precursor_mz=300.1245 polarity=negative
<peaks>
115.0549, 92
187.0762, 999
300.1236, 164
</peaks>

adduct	[M-H]-
formula	C17H19NO4
smiles	O=C(O)C1COCCN1C(=O)C1CC12CCc1ccccc12
name	4-({2',3'-dihydrospiro[cyclopropane-1,1'-inden]-3-yl}carbonyl)morpholine-3-carboxylic acid
instrument	Bruker timsTOF Pro 2
collision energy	20 eV
ccs	175.5
